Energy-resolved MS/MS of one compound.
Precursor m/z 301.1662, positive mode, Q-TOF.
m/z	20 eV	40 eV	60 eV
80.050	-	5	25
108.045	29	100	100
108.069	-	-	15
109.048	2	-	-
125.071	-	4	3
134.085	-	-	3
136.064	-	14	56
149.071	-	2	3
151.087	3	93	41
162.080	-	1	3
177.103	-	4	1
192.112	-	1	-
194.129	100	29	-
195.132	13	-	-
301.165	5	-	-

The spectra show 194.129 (C10H16N3O+) as the strongest signal at low energy, with 108.045 (C6H6NO+) taking its place at high energy.
Q: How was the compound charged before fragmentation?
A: [M+H]+
Q: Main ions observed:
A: 194.129 C10H16N3O+; 151.087 C8H11N2O+; 136.064 C7H8N2O+; 108.069 C6H8N2+; 108.045 C6H6NO+; 80.050 C5H6N+
Q: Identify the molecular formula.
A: C16H20N4O2
Q: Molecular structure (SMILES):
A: COc1ccc(N2CCN(C(=O)c3c[nH]cc3C)CC2)nc1
